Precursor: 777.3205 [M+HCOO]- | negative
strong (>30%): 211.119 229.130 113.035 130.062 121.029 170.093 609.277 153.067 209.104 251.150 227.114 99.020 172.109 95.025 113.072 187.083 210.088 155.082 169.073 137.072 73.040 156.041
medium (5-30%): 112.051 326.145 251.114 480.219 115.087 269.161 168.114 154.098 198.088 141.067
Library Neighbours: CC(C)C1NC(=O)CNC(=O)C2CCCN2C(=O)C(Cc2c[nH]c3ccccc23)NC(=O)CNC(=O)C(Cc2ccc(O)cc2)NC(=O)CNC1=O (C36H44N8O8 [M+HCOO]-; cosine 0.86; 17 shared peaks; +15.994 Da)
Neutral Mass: 732.3231
Formula: C36H44N8O9
Class: Carboxylic acids and derivatives / Amino acids, peptides, and analogues
Smiles: CC(C)C1NC(=O)CNC(=O)C2CCCN2C(=O)C(Cc2c[nH]c3ccccc23)NC(=O)CNC(=O)C(C(O)c2ccc(O)cc2)NC(=O)CNC1=O
Instrument: Orbitrap ID-X
Collision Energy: merged NCE 15/20/60
